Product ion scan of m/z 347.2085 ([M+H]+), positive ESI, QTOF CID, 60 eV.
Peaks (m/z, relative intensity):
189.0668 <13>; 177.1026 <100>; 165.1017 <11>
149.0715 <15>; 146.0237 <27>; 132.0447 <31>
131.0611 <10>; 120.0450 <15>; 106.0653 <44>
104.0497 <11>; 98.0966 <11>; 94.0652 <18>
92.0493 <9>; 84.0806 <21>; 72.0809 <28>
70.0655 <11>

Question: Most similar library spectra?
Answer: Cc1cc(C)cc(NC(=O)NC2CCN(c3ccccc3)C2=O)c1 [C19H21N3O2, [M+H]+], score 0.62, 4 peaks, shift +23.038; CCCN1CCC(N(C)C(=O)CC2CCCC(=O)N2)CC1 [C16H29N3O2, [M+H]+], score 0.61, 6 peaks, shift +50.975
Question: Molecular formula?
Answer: C18H26N4O3
Question: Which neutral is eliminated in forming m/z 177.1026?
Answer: C8H14N2O2
Question: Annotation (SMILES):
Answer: CCNC(=O)c1cccc(NC(=O)CN2CCCNC(=O)C2CC)c1
